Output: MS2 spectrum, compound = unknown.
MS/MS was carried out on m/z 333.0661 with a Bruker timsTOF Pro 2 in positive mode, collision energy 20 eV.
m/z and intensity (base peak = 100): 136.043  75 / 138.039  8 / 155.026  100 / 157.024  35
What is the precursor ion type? [M+H]+. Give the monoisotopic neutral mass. 332.0598. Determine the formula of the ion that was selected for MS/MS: C13H18ClN2O4S+. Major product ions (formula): 155.026 C8H8ClO+, 136.043 C4H10NO2S+. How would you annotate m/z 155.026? C8H8ClO+. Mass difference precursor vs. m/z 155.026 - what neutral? C5H10N2O3S. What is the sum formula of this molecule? C13H17ClN2O4S. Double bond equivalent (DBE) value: 6. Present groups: sulfone, methoxy, urea, benzene ring, aryl chloride. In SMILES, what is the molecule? COc1ccc(Cl)cc1CNC(=O)NC1CCS(=O)(=O)C1.
